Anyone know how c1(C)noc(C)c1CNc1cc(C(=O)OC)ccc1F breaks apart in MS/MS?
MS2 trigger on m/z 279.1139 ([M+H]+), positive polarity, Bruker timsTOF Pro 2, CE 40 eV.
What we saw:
68.051	8
82.066	16
90.035	8
110.041	49
110.061	100
130.066	10
138.036	49
140.051	4
142.053	6
156.069	5
157.076	12
160.056	5
161.064	12
176.075	5
180.046	5
182.062	18
184.063	6
188.051	8
227.082	10
247.088	8
Ion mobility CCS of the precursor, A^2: 162.4
